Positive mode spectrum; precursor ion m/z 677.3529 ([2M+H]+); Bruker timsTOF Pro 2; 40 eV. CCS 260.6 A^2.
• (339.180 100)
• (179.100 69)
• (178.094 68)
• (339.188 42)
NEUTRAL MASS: 338.1743
FORMULA: C19H22N4O2
FRAGMENTS: 339.180 C19H23N4O2+
